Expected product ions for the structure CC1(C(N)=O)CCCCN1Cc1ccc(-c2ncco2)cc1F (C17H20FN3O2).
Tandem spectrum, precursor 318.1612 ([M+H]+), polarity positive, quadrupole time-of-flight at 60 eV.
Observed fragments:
<peak_mz>75.0236 101.0389 121.0452 128.0500 129.0458 146.0405 148.0561 176.0509</peak_mz>
<intensity>0.09 0.53 0.18 0.06 0.06 0.03 1.00 0.27</intensity>
<annotation>"" "" "C8H6F+" "C9H6N+" "" "C9H5FN+" "C9H7FN+" "C10H7FNO+"</annotation>
CCS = 174.8
